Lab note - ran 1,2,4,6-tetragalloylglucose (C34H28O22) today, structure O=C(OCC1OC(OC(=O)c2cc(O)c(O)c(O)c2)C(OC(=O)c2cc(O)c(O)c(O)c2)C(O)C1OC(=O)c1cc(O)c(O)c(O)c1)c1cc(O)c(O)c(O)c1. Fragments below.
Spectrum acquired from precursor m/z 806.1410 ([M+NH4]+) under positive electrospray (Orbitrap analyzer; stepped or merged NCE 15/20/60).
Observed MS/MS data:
79.0175 131 C5H3O+
125.0232 59 C6H5O3+
143.0338 115 C6H7O4+
153.0182 999 C7H5O4+
261.0401 62
279.0512 116
449.0746 71
619.0971 122
